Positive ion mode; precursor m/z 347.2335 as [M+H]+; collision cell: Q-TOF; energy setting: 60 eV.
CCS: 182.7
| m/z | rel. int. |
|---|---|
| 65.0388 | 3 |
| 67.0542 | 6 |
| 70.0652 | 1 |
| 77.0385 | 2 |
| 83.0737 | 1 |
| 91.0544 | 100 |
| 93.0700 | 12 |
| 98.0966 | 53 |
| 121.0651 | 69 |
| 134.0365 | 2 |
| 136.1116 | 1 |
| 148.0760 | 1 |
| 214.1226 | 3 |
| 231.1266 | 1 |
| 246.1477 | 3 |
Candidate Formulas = C13H30N8OS (-0.3 ppm), C20H30N2O3 (+1.7 ppm), C18H32F2N2S (+2.3 ppm), C15H30F4N2O2 (+5.4 ppm), C18H27FN6 (-5.5 ppm); 20 CHNOPSFCl formulas within 10 ppm
Formula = C20H30N2O3
Precursor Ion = C20H31N2O3+
Fragments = 121.0651 C8H9O+; 98.0966 C6H12N+; 91.0544 C7H7+
Groups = amide; methoxy; tertiary amine; benzene ring; pyrrolidine
Smiles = COc1ccccc1CC(=O)N(C)C1CCCC1N1CCC(OC)C1
